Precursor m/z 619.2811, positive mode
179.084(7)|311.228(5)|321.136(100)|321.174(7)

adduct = [2M+Na]+
formula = C13H22N4O2S
precursor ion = C26H44N8NaO4S2+
smiles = CCc1nc(CNC(=O)NCC(=O)NCC(C)C)cs1
name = 2-({[(2-ethyl-1,3-thiazol-4-yl)methyl]carbamoyl}amino)-N-(2-methylpropyl)acetamide
instrument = Bruker timsTOF Pro 2
collision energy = 20/40/60 eV combined
ccs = 242.6
